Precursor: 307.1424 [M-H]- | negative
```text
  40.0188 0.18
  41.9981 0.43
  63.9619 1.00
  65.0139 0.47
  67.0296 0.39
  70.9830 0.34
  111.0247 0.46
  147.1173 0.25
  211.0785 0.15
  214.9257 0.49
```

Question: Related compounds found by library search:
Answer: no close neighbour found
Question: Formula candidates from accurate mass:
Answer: C7H17F5N8 (+0.1 ppm), C17H19F3N2 (-1.2 ppm), C14H26ClFN2S (+2.4 ppm), C14H20N4O4 (+4.0 ppm), C14H20F4N2O (-4.9 ppm); 12 CHNOPSFCl formulas within 5 ppm
Question: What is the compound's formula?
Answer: C14H20N4O4
Question: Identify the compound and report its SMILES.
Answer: c1(C(=O)NCC2(C(=O)N(C)C)CCCC2)cc(C(=O)O)[nH]n1
Question: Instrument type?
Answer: Orbitrap ID-X
Question: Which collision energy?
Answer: 60% (normalized)
